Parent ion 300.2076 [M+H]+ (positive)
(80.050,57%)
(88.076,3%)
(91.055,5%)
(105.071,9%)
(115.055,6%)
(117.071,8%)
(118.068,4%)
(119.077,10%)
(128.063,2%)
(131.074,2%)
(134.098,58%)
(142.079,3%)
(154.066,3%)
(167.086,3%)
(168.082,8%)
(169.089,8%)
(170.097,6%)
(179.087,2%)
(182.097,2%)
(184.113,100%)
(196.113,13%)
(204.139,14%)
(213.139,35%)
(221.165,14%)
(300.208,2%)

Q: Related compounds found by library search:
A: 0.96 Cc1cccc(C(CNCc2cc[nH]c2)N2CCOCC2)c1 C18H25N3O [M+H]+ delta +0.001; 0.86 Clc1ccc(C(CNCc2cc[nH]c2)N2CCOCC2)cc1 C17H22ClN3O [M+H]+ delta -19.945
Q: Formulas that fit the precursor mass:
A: C10H27ClFN7 (+0.9 ppm), C18H25N3O (+1.9 ppm), C15H26FN3O2 (-1.9 ppm), C8H23F2N9O (+3.2 ppm); 11 CHNOPSFCl formulas within 10 ppm
Q: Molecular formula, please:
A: C18H25N3O
Q: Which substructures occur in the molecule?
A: secondary amine, tertiary amine, benzene ring, morpholine
Q: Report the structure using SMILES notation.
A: N1(C(CNCc2cc[nH]c2)c2ccc(C)cc2)CCOCC1
Q: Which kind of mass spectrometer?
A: Bruker timsTOF Pro 2
Q: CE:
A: stepped 20/40/60 eV
Q: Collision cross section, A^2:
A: 171.3
